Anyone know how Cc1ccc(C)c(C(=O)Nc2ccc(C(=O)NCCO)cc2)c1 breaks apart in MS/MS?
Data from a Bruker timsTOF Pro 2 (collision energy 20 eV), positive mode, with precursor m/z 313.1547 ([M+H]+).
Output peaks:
105.070 27 C8H9+
120.045 999 C7H6NO+
133.065 620 C9H9O+
163.087 688 C9H11N2O+
